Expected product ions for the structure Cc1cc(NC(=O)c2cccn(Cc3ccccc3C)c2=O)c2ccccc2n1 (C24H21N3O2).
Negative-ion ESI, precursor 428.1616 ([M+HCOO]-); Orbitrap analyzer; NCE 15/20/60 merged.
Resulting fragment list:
[382.1536,854]
[232.0862,144]
[157.0755,129]
[142.0656,79]
[94.0289,109]
[44.9976,1000]
